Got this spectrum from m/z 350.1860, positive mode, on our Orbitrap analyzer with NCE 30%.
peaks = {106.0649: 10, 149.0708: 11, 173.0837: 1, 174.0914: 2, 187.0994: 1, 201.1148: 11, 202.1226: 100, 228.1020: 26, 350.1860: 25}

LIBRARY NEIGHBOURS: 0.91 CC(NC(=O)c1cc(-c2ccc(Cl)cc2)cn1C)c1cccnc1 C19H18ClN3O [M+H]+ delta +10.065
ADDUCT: [M+H]+
FORMULA: C21H23N3O2
FRAGMENTS: 228.1020 C14H14NO2+, 202.1226 C13H16NO+, 201.1148 C13H15NO+, 149.0708 C8H9N2O+, 106.0649 C7H8N+
SMILES: c1(-c2ccc(OC)cc2)cc(C(=O)NC(C)c2cccnc2)n(CC)c1
NAME: 1-ETHYL-4-(4-METHOXYPHENYL)-N-[1-(PYRIDIN-3-YL)ETHYL]-1H-PYRROLE-2-CARBOXAMIDE
